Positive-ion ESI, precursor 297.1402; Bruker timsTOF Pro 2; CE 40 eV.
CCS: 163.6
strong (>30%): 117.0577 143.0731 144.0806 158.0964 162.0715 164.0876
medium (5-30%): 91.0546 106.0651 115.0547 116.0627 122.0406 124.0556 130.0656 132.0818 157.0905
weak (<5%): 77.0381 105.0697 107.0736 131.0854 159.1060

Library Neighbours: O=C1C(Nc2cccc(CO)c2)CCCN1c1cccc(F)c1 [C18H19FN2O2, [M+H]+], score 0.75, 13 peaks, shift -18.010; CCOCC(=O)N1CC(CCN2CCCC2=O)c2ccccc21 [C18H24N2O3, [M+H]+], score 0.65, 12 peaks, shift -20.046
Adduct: [M+H-H2O]+
Neutral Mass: 314.1431
Formula: C18H19FN2O2
Fragments: 164.0876 C10H11FN+, 162.0715 C10H9FN+, 158.0964 C11H12N+, 144.0806 C10H10N+, 143.0731 C10H9N+, 130.0656 C9H8N+, 124.0556 C7H7FN+, 117.0577 C8H7N+
Smiles: N(c1cccc(CO)c1)C1CCCN(c2ccccc2F)C1=O
